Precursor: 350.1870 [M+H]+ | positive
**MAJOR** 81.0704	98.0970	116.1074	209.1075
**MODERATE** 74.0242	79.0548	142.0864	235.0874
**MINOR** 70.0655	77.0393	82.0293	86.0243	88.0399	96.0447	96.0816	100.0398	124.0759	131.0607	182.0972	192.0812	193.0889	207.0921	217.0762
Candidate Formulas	C21H23N3O2 (+2.0 ppm), C16H23F4N3O (+5.7 ppm), C17H29ClFNO3 (-6.5 ppm), C18H27N3O2S (-7.7 ppm); 39 CHNOPSFCl formulas within 10 ppm
Formula	C21H23N3O2
Groups	alcohol, urea, benzene ring, indole, piperidine
Smiles	O=C(Nc1c(-c2ccccc2)[nH]c2ccccc12)N1CC(O)CCC1C
Instrument	Bruker timsTOF Pro 2
Collision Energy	40 eV
Ccs	185.9
